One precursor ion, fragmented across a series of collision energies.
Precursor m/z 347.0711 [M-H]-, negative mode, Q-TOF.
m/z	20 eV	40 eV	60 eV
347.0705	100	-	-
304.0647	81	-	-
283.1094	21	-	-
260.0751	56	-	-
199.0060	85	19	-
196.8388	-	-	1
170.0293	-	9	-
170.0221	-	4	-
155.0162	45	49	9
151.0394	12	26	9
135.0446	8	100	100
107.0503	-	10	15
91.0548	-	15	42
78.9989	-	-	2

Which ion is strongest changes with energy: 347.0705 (C16H15N2O5S-) at the low end, 135.0446 (C8H7O2-) at the high end.
Q: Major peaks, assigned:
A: 304.0647 C15H14NO4S-, 260.0751 C14H14NO2S-, 199.0060 C8H7O4S-, 155.0162 C7H7O2S-, 135.0446 C8H7O2-, 107.0503 C7H7O-, 91.0548 C7H7-
Q: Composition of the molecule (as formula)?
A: C16H16N2O5S
Q: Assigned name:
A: 4-{[carbamoyl(phenyl)methyl]sulfamoyl}-3-methylbenzoic acid
Q: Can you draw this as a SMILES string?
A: Cc1cc(C(=O)O)ccc1S(=O)(=O)NC(C(N)=O)c1ccccc1
